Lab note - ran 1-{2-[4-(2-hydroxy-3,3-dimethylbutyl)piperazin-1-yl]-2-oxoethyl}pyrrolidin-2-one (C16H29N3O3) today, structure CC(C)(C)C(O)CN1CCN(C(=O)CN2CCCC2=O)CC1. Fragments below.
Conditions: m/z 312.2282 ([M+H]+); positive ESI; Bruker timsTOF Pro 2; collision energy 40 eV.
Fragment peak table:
>30%: 98.0608
5-30%: 99.0928 126.0559 187.1811
<5%: 70.0671 113.1082 169.1705 224.1400 238.1555
